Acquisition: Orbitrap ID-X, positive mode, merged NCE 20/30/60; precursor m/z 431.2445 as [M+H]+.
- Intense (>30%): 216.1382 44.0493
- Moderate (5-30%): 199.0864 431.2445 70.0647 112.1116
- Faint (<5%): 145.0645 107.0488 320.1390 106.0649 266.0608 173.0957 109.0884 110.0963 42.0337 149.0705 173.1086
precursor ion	C26H31N4O2+
fragments	216.1382 C14H18NO+; 199.0864 C12H11N2O+; 145.0645 C10H9O+; 112.1116 C7H14N+; 70.0647 C4H8N+; 44.0493 C2H6N+
formula	C26H30N4O2
smiles	Cc1ccccc1-n1ncc(C(=O)NC2CC3(CCN(C)CC3)Oc3ccccc32)c1C
